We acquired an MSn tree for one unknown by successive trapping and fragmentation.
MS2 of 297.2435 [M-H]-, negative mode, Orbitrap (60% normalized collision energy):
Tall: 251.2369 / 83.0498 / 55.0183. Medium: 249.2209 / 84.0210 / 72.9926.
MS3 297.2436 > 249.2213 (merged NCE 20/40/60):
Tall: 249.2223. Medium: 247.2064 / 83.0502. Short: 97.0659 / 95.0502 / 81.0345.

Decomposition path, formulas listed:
C18H33O3- -(CH4O2)-> C17H29O-
Q: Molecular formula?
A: C18H34O3
Q: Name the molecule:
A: 2-hydroxyoleic acid
Q: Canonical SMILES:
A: C(CCC)CCCCC=CCCCCCCC(O)C(=O)O
